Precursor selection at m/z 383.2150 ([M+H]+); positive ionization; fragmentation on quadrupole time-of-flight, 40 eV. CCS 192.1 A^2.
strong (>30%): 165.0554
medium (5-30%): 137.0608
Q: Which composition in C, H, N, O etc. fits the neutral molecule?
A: C20H28F2N2O3
Q: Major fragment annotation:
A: 165.0554 C9H9O3+
Q: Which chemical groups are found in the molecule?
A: amide, methoxy, secondary amine, benzene ring, piperidine
Q: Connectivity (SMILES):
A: COc1ccc(C(=O)N2CCC(NC(C)C3CC(F)(F)C3)CC2)cc1OC
Q: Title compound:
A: N-[1-(3,3-difluorocyclobutyl)ethyl]-1-(3,4-dimethoxybenzoyl)piperidin-4-amine
